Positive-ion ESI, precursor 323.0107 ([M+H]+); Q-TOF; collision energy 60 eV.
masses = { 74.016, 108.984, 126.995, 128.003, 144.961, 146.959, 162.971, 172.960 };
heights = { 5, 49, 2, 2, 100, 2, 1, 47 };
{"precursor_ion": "C13H9Cl2N4O2+", "fragments": "144.961 C6H3Cl2+; 108.984 C6H2Cl+; 74.016 C6H2+", "formula": "C13H8Cl2N4O2", "rdbe": "11", "smiles": "O=C(Nc1nnc(-c2ccoc2)[nH]1)c1ccc(Cl)cc1Cl"}
